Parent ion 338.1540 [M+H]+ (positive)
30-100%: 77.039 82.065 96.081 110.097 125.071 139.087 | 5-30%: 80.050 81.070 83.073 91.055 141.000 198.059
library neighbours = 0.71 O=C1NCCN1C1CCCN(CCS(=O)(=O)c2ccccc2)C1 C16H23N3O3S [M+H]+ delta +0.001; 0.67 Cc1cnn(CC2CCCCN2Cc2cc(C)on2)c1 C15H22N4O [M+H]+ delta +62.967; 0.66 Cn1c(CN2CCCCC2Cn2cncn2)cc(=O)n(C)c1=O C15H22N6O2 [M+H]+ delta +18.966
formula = C16H23N3O3S
precursor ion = C16H24N3O3S+
diagnostic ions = 77.039 = phenyl
name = 1-{1-[2-(benzenesulfonyl)ethyl]piperidin-4-yl}imidazolidin-2-one
smiles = O=C1NCCN1C1CCN(CCS(=O)(=O)c2ccccc2)CC1
instrument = Bruker timsTOF Pro 2
collision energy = 60 eV
ccs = 176.1
